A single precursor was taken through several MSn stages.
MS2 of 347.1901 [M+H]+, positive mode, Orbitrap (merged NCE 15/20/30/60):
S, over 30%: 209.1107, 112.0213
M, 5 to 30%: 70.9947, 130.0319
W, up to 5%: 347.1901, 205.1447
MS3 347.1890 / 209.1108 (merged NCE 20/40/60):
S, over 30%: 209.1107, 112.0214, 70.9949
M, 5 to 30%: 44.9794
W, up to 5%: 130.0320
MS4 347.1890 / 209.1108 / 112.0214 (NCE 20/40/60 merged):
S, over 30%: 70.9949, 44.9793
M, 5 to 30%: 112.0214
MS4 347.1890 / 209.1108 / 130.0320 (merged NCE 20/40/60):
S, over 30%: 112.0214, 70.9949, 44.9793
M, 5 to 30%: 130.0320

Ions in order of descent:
C18H27N4OS+, minus C7H10N2O gives C11H17N2S+, minus C6H11N gives C5H6NS+
Which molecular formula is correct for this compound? C18H26N4OS. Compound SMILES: Cc1nc(C)c(C)c(OCC2CCN(Cc3csc(C)n3)CC2)n1.
